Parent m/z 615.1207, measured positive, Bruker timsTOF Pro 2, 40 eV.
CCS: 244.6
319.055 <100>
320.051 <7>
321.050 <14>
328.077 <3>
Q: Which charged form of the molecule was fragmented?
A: [2M+Na]+
Q: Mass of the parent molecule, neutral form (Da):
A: 296.0653
Q: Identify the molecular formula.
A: C13H16N2O2S2
